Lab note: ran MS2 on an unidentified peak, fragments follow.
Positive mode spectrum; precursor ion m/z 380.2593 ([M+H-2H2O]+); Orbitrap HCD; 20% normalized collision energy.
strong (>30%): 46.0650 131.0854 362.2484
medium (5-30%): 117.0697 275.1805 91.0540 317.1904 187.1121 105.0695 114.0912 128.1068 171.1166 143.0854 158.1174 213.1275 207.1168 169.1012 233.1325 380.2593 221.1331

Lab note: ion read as [M+H-2H2O]+, so M = 380.2593 + 35.0139 = 415.2732 Da.
17 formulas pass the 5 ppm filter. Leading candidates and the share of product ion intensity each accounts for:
C22H38FNO5 -0.6 ppm, 83%
C25H37NO4 +2.2 ppm, 95%
C20H38ClN5O2 +4.2 ppm, 67%
C19H38N5O3P +4.6 ppm, 90%
Formula C25H37NO4 matches the most product ion signal (+2.2 ppm, 8 rings plus double bonds).
Assigned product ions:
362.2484 C25H32NO+, loss of water (H2O)
275.1805 C21H23+, loss of C4H11NO2
131.0854 C10H11+, loss of C15H23NO2
117.0697 C9H9+, loss of C16H25NO2
46.0650 C2H8N+, loss of C23H26O2
Likely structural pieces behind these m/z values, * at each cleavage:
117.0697 *C(*)CCc1ccccc1
Answer: Bimatoprost; C25H37NO4; C1(O)CC(O)C(C=CC(O)CCc2ccccc2)C1CC=CCCCC(=O)NCC
